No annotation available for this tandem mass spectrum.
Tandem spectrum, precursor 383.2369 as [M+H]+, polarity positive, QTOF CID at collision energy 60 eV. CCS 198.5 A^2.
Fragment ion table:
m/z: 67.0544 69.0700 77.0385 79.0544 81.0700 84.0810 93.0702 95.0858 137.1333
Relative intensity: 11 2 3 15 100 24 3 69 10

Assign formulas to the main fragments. 95.0858 C7H11+; 84.0810 C5H10N+; 81.0700 C6H9+; 79.0544 C6H7+; 67.0544 C5H7+
Which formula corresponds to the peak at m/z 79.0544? C6H7+
Interpret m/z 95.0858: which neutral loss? C13H24N2O3S
Which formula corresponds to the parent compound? C20H34N2O3S
Groups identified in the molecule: amide, tertiary amine, piperidine
Compound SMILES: C1CS(=O)(=O)CCN1C1CCN(C(=O)C2CCC3CCCCC3C2)CC1
